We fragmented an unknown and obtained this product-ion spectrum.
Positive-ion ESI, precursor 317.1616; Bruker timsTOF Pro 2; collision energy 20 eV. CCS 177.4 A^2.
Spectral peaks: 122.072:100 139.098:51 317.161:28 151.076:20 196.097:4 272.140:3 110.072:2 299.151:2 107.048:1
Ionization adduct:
[M+H]+
MolecularFormula:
C16H20N4O3
Assigned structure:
COc1ccc(CC(=O)NC2(c3nnc[nH]3)CCC2)cc1OC
